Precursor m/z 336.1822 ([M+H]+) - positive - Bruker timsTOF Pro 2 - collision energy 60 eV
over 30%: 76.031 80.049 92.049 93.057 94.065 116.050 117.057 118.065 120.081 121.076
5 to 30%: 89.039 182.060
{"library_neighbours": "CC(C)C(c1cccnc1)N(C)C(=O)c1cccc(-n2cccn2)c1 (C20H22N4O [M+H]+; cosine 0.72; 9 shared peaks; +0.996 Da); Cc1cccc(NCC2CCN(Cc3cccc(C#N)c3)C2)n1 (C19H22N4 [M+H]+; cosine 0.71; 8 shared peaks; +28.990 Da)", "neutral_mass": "335.1746", "formula": "C19H21N5O", "smiles": "CC(C)C(c1cccnc1)N(C)C(=O)c1cccc(-n2ccnn2)c1"}
